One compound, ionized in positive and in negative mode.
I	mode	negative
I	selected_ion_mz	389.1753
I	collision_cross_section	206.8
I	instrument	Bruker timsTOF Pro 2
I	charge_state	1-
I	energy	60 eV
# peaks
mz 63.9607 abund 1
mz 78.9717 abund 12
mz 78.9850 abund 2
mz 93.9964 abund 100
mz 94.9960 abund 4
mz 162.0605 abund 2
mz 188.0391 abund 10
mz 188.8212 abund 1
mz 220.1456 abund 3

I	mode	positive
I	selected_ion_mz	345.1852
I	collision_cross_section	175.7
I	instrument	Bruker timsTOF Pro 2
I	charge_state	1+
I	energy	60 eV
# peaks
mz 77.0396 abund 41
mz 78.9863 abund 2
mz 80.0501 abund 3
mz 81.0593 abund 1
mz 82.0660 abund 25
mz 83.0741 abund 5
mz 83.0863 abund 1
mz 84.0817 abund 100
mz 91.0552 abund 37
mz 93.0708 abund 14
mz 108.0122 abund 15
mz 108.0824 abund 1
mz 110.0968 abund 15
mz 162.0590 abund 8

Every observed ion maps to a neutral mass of 344.1771 from 389.1753 as [M+HCOO]-, 344.1779 from 345.1852 as [M+H]+.
{"formula": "C16H28N2O4S", "fragments": "from the [M+H]+ precursor, 108.0122 C2H6NO2S+, 91.0552 C7H7+, 84.0817 C5H10N+, 82.0660 C5H8N+, 77.0396 C6H5+", "smiles": "CCOC1CC(NC(=O)C2CCN(S(C)(=O)=O)CC2)C12CCC2"}
